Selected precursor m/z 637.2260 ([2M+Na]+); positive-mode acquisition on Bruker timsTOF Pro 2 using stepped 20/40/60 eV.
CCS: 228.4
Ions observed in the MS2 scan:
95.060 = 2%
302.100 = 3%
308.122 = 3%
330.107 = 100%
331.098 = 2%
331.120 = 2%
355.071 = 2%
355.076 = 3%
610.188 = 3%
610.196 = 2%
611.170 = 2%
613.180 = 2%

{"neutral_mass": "307.1182", "formula": "C15H13N7O", "rdbe": "13", "smiles": "Cn1ccnc1Cn1cnc2c(nnn2-c2ccccc2)c1=O"}
